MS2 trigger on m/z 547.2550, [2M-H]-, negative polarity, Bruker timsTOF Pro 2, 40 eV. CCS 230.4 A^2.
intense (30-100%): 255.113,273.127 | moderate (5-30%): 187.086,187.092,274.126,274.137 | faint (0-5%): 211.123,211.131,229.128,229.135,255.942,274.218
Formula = C15H18N2O3
Smiles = Cc1ccc2[nH]c(C(=O)NCCCC(=O)O)cc2c1C
